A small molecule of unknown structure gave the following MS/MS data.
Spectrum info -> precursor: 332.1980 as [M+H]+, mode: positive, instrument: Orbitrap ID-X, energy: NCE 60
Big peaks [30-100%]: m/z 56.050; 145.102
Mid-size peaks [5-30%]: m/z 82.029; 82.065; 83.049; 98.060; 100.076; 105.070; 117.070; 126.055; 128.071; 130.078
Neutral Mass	331.1896
Precursor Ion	C18H26N3O3+
Fragments	145.102 C11H13+, 130.078 C10H10+, 105.070 C8H9+, 98.060 C5H8NO+, 56.050 C3H6N+
Formula	C18H25N3O3
Rdbe	8
Groups	amide; urea; benzene ring
Smiles	Cc1ccc2c(c1)C(NC(=O)NCC1CCC(C(N)=O)O1)C(C)C2
